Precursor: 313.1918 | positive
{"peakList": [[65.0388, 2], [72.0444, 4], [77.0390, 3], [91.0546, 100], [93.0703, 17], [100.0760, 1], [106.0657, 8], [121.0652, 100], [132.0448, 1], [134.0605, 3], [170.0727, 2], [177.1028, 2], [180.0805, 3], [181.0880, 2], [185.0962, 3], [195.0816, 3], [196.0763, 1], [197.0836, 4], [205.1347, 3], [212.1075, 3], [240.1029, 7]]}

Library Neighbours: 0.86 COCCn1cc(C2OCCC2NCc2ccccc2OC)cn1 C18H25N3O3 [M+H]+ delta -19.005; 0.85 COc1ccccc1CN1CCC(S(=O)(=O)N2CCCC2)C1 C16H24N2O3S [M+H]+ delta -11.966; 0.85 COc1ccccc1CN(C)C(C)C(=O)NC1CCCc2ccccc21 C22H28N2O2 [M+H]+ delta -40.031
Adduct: [M+H]+
Candidate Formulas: C19H24N2O2 (+2.4 ppm), C16H28ClF3 (+4.4 ppm), C16H28N2O2S (-8.4 ppm); 26 CHNOPSFCl formulas within 10 ppm
Formula: C19H24N2O2
Groups: amide; methoxy; aniline nitrogen; benzene ring
Name: N,N-diethyl-3-{[(2-methoxyphenyl)methyl]amino}benzamide
Smiles: CCN(CC)C(=O)c1cccc(NCc2ccccc2OC)c1
Instrument: Bruker timsTOF Pro 2
Collision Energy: 40 eV
Ccs: 174.8
